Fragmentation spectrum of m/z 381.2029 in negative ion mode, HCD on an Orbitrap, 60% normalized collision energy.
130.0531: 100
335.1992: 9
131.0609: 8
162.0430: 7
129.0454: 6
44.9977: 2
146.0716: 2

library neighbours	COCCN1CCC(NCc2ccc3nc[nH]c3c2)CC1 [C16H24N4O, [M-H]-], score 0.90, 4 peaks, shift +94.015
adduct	[M+HCOO]-
formula	C19H24N6
precursor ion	C20H25N6O2-
smiles	CCc1cc(N2CCC(NCc3ccc4nc[nH]c4c3)CC2)ncn1
